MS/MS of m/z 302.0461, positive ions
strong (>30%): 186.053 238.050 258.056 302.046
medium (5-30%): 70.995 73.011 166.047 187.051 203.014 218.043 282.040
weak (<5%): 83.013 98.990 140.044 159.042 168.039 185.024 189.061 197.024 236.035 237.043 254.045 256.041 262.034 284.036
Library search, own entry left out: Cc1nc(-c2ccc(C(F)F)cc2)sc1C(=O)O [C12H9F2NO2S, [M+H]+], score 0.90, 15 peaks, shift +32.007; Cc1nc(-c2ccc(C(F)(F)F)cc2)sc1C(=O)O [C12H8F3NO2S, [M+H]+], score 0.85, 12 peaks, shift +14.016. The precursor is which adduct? [M+H]+. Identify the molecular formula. C13H10F3NO2S. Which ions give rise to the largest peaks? 282.040 C13H10F2NO2S+; 262.034 C13H9FNO2S+; 258.056 C12H11F3NS+; 256.041 C12H9F3NS+; 238.050 C12H10F2NS+; 140.044 C8H6F2+. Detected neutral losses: FH (hydrogen fluoride) to 282.040, CO2 (carbon dioxide) to 258.056, CH2O2 (formic acid (or H2O + CO)) to 256.041. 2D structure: Cc1ccc(-c2nc(C)c(C(=O)O)s2)cc1C(F)(F)F. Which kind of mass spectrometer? Bruker timsTOF Pro 2. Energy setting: 40 eV. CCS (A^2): 164.4.
